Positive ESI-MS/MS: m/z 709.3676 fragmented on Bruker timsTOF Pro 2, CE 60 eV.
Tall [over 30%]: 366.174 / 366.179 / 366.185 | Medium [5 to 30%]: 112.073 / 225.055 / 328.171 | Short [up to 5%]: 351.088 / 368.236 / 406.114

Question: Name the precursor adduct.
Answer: [2M+Na]+
Question: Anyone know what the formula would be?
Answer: C19H25N3O3
Question: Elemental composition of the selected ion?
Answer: C38H50N6NaO6+
Question: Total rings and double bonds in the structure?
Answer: 9
Question: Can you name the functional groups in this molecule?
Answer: amide, lactam, benzene ring, piperidine
Question: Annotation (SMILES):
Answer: CC(c1ccccc1)N1CC(C(=O)N2CCCC(C(N)=O)C2)CC1=O
